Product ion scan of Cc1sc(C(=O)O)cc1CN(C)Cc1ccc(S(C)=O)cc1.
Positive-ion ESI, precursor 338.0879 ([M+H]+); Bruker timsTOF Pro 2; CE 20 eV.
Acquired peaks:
strong (>30%): 155.0164 184.0795
weak (<5%): 153.0371 338.0872
CCS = 184.8
